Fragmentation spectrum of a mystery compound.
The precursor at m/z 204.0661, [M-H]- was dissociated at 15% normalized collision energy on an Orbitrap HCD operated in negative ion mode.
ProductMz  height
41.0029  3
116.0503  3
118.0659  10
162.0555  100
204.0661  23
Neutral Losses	C2H2O (ketene) to 162.0555
Formula	C11H11NO3
Smiles	CC(=O)N1c2ccccc2CC1C(=O)O
